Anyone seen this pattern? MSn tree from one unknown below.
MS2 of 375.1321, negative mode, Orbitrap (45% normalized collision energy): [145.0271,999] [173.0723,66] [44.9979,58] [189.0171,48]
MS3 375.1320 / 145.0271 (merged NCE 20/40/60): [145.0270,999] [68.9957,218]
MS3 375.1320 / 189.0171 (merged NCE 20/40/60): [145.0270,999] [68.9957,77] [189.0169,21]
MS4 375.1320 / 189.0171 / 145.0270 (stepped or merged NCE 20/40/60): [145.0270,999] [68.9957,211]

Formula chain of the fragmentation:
C20H18F3N2O2-, minus C13H14N2O2 gives C7H4F3-
Question: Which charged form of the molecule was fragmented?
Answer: [M-H]-
Question: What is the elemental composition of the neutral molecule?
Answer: C20H19F3N2O2
Question: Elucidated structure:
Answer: Cc1cc(NC(=O)c2ccccc2C(F)(F)F)ccc1N1CCCCC1=O
